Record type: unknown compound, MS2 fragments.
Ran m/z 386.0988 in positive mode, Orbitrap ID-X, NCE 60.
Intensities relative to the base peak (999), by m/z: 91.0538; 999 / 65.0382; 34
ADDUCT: [M+H]+
FORMULA: C19H19N3O2S2
GROUPS: lactam, thioether, benzene ring, thiophene, pyrimidine
SMILES: CSc1nc2ccsc2c(=O)n1CC1CC(=O)N(Cc2ccccc2)C1
